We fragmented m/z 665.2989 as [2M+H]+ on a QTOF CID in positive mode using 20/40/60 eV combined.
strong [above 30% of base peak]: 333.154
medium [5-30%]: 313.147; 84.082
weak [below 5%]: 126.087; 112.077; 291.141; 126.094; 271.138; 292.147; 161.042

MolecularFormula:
C14H19F3N4O2
Top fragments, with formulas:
313.147 C14H19F2N4O2+; 84.082 C5H10N+
What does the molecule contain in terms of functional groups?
amide; pyrrolidine; pyrazole; trifluoromethyl
Which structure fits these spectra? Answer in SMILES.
CC(=O)N1CCC(C)(C(=O)Nc2c(C)c(C(F)(F)F)nn2C)C1
